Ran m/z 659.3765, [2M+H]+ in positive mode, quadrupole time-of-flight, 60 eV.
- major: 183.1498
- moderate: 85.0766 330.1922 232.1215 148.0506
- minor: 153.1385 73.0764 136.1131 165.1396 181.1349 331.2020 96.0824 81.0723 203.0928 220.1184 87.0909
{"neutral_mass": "329.1852", "formula": "C17H23N5O2", "fragments": "330.1922 C17H24N5O2+, 183.1498 C10H19N2O+, 85.0766 C4H9N2+", "smiles": "c1ccc(-c2noc(CN3CCNCCC34CCOCC4)n2)nc1", "name": "7-{[3-(pyridin-2-yl)-1,2,4-oxadiazol-5-yl]methyl}-3-oxa-7,10-diazaspiro[5.6]dodecane"}
